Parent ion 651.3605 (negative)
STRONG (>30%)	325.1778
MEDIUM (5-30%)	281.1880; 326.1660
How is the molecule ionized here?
[2M-H]-
Give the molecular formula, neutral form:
C16H26N2O5
Which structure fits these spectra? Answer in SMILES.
CC(C)C(C(=O)O)N1CCC(NC(=O)C2(C)CCOCC2)C1=O
Q: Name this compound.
3-methyl-2-[3-(4-methyloxane-4-amido)-2-oxopyrrolidin-1-yl]butanoic acid
Which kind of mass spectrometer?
Bruker timsTOF Pro 2
Which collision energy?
40 eV
CCS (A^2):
245.0
